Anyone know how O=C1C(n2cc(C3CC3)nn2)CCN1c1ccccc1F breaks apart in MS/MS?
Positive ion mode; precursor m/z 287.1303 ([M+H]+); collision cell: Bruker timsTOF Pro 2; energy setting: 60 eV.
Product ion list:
[
67.042 : 7%
74.016 : 5%
75.023 : 17%
77.039 : 24%
80.050 : 7%
82.040 : 6%
83.030 : 9%
95.030 : 85%
102.035 : 15%
103.055 : 23%
109.046 : 24%
110.072 : 6%
122.041 : 100%
123.040 : 18%
124.057 : 15%
130.066 : 21%
133.046 : 8%
135.049 : 42%
148.057 : 12%
150.072 : 9%
]
